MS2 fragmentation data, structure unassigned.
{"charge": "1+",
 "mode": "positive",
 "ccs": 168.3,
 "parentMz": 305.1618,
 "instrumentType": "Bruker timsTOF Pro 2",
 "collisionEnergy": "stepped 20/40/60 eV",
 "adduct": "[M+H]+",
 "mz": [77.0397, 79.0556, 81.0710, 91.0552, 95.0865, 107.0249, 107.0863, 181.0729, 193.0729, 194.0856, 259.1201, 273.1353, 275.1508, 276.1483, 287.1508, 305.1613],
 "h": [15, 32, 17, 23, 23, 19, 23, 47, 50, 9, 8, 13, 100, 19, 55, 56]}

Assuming [M+H]+, what neutral mass results? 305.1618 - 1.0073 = 304.1545 Da.
Formula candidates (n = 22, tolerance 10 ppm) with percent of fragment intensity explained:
C10H23F3N4OS +0.2 ppm, 80%
C15H20N4O3 +3.2 ppm, 84%
C10H21ClN8O +6.0 ppm, 84%
C9H21N8O2P +6.6 ppm, 78%
Result: C15H20N4O3 (+3.2 ppm, RDBE 8). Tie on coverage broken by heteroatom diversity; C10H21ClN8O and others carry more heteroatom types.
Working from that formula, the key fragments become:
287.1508 C15H19N4O2+, loss of water (H2O)
275.1508 C14H19N4O2+, loss of formaldehyde (CH2O)
193.0729 C8H9N4O2+, loss of C7H12O
181.0729 C7H9N4O2+, loss of C8H12O
79.0556 C6H7+, loss of C9H14N4O3
Fragment-to-structure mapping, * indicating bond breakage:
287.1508 *CCC1(CC*)CCCN1c1c(C#N)c(=O)n(C)c(=O)n1C
193.0729 *CN(*)c1c(C#N)c(=O)n(C)c(=O)n1C
181.0729 *N(*)c1c(C#N)c(=O)n(C)c(=O)n1C
The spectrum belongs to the C15H20N4O3 compound n1(C)c(=O)c(C#N)c(N2CCCC23CCOCC3)n(C)c1=O.
